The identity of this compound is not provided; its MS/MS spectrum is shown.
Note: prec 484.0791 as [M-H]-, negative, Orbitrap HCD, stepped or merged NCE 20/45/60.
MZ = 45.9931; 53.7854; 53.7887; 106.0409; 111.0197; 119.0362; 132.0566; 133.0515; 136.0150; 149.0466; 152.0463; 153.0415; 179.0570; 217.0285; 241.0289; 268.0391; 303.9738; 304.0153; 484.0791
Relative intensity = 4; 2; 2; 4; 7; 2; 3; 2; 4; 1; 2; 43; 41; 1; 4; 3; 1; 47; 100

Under [M-H]-, neutral M equals 484.0791 + 1.0073 = 485.0864 Da.
Elemental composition C20H17Cl2N9O2 (-3.8 ppm, RDBE 16), picked from 209 formulas within 5 ppm.
Assign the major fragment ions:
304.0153 C13H8Cl2N5-, loss of C7H8N4O2
241.0289 C12H6ClN4-, loss of C8H10ClN5O2
153.0415 C5H5N4O2-, loss of C15H11Cl2N5
136.0150 C5H2N3O2-, loss of C15H14Cl2N6
132.0566 C7H6N3-, loss of C13H10Cl2N6O2
106.0409 C5H4N3-, loss of C15H12Cl2N6O2
45.9931 NO2-, loss of C20H16Cl2N8
Cleavage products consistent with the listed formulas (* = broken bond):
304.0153 *Nc1ncc(-n2ccnc2)c(-c2ccc(Cl)cc2Cl)n1
153.0415 *Nc1ccc([N+](=O)[O-])c(N)n1
136.0150 *c1ccc([N+](=O)[O-])c(N)n1
132.0566 *CCNc1ccc(*)c(N)n1
Candidate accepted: Nc1nc(NCCNc2ncc(-n3ccnc3)c(-c3ccc(Cl)cc3Cl)n2)ccc1[N+](=O)[O-], C20H17Cl2N9O2.
What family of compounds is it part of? Pyrimidines and pyrimidine derivatives
